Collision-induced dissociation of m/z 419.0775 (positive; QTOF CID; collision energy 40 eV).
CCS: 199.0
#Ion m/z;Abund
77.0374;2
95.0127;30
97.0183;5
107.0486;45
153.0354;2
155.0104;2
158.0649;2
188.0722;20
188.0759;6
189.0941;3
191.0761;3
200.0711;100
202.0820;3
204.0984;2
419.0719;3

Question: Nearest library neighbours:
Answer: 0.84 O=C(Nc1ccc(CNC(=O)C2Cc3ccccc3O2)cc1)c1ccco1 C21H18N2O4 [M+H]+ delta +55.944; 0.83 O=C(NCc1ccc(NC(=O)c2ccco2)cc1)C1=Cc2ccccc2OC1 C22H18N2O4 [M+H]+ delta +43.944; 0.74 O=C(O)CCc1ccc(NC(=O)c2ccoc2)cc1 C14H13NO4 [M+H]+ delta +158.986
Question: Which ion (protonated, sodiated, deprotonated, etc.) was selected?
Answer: [M+Na]+
Question: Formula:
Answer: C21H17ClN2O4
Question: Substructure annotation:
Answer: amide; benzene ring; furan; aryl chloride
Question: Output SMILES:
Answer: O=C(Nc1ccc(CNC(=O)C2Cc3cc(Cl)ccc3O2)cc1)c1ccco1
